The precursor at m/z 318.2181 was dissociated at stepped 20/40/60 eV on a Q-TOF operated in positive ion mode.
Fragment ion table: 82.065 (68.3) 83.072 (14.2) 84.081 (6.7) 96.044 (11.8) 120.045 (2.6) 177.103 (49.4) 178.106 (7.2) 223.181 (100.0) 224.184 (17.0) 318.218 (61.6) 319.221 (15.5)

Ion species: [M+H]+
Chemical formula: C18H27N3O2
Exam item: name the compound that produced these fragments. N-(cyclohexylmethyl)-2-[3-(pyridin-3-yloxy)pyrrolidin-1-yl]acetamide
Structure, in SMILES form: O=C(CN1CCC(Oc2cccnc2)C1)NCC1CCCCC1
